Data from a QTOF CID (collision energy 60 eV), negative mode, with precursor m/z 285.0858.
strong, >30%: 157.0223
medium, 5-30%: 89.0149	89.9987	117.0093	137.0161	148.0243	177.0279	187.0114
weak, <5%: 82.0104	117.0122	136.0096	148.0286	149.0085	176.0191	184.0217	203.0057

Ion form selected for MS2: [M-H]-
Neutral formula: C13H13F3N2O2
Can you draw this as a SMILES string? O=C(Nc1cc(C(F)(F)F)c[nH]c1=O)C1CC=CCC1
